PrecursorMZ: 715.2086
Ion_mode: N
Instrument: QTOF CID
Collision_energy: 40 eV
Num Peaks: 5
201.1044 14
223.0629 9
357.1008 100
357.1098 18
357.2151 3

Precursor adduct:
[2M-H]-
Write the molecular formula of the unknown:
C19H19ClN2O3
Groups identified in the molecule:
amide, phenol, benzene ring, piperazine, aryl chloride
Give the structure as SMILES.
Cc1ccc(C(=O)N2CCN(C(=O)c3ccc(Cl)cc3)CC2)c(O)c1
